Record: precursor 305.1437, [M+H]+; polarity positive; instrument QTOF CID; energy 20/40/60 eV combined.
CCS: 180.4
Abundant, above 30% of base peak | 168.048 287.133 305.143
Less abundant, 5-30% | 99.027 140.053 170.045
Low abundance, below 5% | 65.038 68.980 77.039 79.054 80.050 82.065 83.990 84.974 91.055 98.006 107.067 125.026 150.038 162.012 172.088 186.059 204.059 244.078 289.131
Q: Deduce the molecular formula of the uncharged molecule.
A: C15H20N4OS
Q: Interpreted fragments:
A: 287.133 C15H19N4S+; 168.048 C8H10NOS+; 150.038 C8H8NS+; 140.053 C7H10NS+
Q: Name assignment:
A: N-[3-(2-methylcyclopropyl)-1H-pyrazol-5-yl]-2-(2-methylpropyl)-1,3-thiazole-4-carboxamide
Q: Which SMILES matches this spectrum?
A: CC(C)Cc1nc(C(=O)Nc2cc(C3CC3C)n[nH]2)cs1
